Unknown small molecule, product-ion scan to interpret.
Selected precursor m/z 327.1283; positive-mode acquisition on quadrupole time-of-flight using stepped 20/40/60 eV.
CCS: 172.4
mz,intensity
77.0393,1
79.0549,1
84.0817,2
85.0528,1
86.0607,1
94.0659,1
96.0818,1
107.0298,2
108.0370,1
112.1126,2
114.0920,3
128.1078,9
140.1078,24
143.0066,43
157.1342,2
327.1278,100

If [M+H]+ is correct, the neutral compound is 327.1283 - 1.0073 = 326.1210 Da.
Formula: C16H20ClFN2O2, +4.0 ppm, RDBE 7 (one of 53 candidates at 10 ppm).
Given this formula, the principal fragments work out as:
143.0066 C7H5ClF+, loss of C9H16N2O2
140.1078 C8H14NO+, loss of C8H7ClFNO
128.1078 C7H14NO+, loss of C9H7ClFNO
Which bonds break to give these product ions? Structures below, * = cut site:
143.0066 *Cc1ccc(F)cc1Cl
140.1078 *CC1CN(C2CC2)CCO1
128.1078 *C1CN(C2CC2)CCO1
In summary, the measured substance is O=C(Cc1ccc(F)cc1Cl)NCC1CN(C2CC2)CCO1, of composition C16H20ClFN2O2.
Isomers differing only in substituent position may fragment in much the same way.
